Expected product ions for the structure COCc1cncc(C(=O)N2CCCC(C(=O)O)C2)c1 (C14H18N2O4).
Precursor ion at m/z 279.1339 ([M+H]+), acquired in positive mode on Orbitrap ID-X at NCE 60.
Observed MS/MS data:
56.0493:6
63.0227:7
65.0384:17
67.0540:16
79.0540:6
82.0649:6
84.0805:8
92.0493:24
93.0571:37
94.0649:60
95.0489:20
108.0442:50
110.0599:9
120.0443:21
121.0521:23
122.0599:95
128.0705:9
140.0707:17
150.0550:26
152.0707:100
